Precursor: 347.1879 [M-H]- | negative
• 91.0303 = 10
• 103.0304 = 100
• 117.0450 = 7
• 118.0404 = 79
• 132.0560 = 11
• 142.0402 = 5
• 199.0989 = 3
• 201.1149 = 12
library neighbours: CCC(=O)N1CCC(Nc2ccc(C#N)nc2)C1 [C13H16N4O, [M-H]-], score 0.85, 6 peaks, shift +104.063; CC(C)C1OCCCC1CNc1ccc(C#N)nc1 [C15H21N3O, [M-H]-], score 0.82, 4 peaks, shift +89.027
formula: C21H24N4O
fragments: 201.1149 C11H13N4-, 199.0989 C11H11N4-, 142.0402 C8H4N3-, 132.0560 C7H6N3-, 118.0404 C6H4N3-, 117.0450 C7H5N2-, 103.0304 C6H3N2-, 91.0303 C5H3N2-
smiles: c1ccccc1CCCC(=O)N1CCCC1CNc1ccc(C#N)nc1
instrument: Bruker timsTOF Pro 2
collision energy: 60 eV
ccs: 193.5
